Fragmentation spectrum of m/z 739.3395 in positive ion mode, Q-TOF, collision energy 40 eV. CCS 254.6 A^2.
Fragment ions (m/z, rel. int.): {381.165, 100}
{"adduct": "[2M+Na]+", "formula": "C17H22N6O3"}
